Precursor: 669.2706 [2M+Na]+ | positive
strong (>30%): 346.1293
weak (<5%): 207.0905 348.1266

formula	C16H22ClN3O2
groups	amide; lactam; tertiary amine; benzene ring; aryl chloride
smiles	CC(C)NC(=O)CN(C)C1CCN(c2ccccc2Cl)C1=O
instrument	Bruker timsTOF Pro 2
collision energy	20 eV
ccs	251.0
